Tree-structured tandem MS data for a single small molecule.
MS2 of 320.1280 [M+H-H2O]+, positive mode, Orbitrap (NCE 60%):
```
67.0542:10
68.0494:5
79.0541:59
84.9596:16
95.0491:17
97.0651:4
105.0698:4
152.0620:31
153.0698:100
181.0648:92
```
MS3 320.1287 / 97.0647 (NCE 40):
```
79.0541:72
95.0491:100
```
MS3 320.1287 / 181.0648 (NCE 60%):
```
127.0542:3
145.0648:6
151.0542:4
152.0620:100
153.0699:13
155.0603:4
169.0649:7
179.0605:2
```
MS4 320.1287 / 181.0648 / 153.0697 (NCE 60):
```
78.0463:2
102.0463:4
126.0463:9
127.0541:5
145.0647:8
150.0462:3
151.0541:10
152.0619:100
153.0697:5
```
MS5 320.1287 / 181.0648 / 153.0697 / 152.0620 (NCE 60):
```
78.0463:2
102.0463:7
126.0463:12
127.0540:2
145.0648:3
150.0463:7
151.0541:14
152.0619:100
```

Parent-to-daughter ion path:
C20H18NO3+, minus C14H9NO2 gives C6H9O+
C20H18NO3+, minus C7H9NO2 gives C13H9O+, minus CO gives C12H9+, minus H gives C12H8+
Deduce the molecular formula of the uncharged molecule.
C20H19NO4
Inferred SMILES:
O=C(O)c1ccccc1-c1ccccc1C(=O)NC1CC2CCC1O2
